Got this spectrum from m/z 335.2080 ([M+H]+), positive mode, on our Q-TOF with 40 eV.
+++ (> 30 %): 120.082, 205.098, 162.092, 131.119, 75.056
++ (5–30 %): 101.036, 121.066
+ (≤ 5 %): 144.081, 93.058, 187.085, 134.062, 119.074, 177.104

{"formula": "C17H26N4O3", "smiles": "CC(=O)Nc1ccc(CCNC(=O)NCC(=O)NC(C)(C)C)cc1"}
